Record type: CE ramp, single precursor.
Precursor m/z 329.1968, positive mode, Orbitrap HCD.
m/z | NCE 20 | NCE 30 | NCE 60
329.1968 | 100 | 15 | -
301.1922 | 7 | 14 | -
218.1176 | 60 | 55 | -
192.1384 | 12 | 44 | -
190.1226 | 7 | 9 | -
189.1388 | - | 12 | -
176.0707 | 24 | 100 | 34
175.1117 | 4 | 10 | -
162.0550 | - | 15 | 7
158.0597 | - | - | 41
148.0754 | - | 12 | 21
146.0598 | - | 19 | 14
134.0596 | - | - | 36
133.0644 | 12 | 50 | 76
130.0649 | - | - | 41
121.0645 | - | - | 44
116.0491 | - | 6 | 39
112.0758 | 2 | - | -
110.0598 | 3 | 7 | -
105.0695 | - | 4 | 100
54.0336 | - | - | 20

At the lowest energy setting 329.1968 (C18H25N4O2+) is the base peak; at the highest, 105.0695 (C8H9+) is.
1. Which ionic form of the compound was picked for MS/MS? [M+H]+
2. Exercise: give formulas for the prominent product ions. 218.1176 C13H16NO2+, 192.1384 C12H18NO+, 176.0707 C10H10NO2+, 175.1117 C12H15O+, 158.0597 C10H8NO+, 148.0754 C9H10NO+, 146.0598 C9H8NO+, 133.0644 C9H9O+
3. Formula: C18H24N4O2
4. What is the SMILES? CCCOc1ccc2c(c1)CCN(C(=O)Cc1cn(CC)nn1)C2
